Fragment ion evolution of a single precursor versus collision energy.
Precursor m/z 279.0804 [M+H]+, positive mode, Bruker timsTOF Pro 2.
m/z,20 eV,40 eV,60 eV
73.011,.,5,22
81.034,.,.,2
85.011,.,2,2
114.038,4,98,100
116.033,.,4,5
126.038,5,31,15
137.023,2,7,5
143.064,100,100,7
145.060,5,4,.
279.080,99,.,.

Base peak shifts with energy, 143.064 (C6H11N2S+) first, then 114.038 (C5H8NS+) at the top of the ramp.
FRAGMENTS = 143.064 C6H11N2S+, 126.038 C6H8NS+, 114.038 C5H8NS+
FORMULA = C13H14N2O3S
SMILES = Cc1nc(C)sc1CNC(=O)c1c(O)cccc1O
